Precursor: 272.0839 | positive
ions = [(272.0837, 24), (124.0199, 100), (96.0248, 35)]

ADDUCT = [M+H]+
FORMULA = C14H10FN3O2
FRAGMENTS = 96.0248 C5H3FN+
SMILES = COc1ccc(-c2noc(-c3ccc(F)cn3)n2)cc1
INSTRUMENT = Bruker timsTOF Pro 2
COLLISION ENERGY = 20 eV
CCS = 159.1
